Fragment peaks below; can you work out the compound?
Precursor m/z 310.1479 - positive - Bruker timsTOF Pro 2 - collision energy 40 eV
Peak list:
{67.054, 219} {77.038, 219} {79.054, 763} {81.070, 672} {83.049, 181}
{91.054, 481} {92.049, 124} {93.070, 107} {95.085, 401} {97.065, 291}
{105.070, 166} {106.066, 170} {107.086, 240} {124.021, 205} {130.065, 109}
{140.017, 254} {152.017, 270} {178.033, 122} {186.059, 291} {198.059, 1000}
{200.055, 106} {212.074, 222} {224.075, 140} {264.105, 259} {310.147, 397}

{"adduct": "[M+H]+", "formula": "C16H23NO3S", "groups": "aniline nitrogen, benzene ring, piperidine", "smiles": "CCS(=O)(=O)c1ccccc1N1CCCC2(CCOC2)C1"}
